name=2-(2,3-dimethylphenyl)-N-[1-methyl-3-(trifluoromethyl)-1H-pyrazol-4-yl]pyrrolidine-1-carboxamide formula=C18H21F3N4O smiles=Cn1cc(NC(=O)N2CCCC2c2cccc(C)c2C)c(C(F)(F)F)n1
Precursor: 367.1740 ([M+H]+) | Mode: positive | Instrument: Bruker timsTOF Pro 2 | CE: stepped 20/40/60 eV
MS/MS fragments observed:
| m/z | rel. int. |
|---|---|
| 70.0650 | 100 |
| 91.0542 | 10 |
| 105.0700 | 16 |
| 115.0543 | 5 |
| 117.0698 | 10 |
| 119.0856 | 17 |
| 128.0622 | 6 |
| 129.0701 | 32 |
| 131.0857 | 20 |
| 133.0654 | 7 |
| 142.0772 | 4 |
| 143.0860 | 6 |
| 144.0939 | 32 |
| 157.1012 | 4 |
| 159.1174 | 53 |
| 172.0322 | 33 |
| 241.0900 | 6 |
| 261.0960 | 42 |
| 347.1679 | 72 |
| 367.1740 | 48 |
CCS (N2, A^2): 181.5
